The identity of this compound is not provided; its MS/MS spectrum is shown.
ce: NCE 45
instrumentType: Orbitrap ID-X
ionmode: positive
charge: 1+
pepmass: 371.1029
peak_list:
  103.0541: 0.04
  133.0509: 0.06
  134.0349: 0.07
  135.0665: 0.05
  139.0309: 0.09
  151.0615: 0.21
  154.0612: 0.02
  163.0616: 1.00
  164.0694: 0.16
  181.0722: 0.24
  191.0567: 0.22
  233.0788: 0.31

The [M+H]+ assignment implies a neutral mass of 371.1029 - 1.0073 = 370.0956 Da.
Taking C17H15ClN6O2 from the 73 candidates at 5 ppm (+3.0 ppm error, RDBE 13).
Key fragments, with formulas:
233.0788 C9H9N6O2+, loss of C8H7Cl
163.0616 C7H7N4O+, loss of C10H9ClN2O
151.0615 C6H7N4O+, loss of C11H9ClN2O
139.0309 C8H8Cl+, loss of C9H8N6O2
135.0665 C6H7N4+, loss of C11H9ClN2O2
134.0349 C6H4N3O+, loss of C11H12ClN3O
133.0509 C6H5N4+, loss of C11H11ClN2O2
103.0541 C8H7+, loss of C9H9ClN6O2
Answer: C17H15ClN6O2, Cn1cnc2ncn(Cc3nc(CCc4ccc(Cl)cc4)no3)c(=O)c21
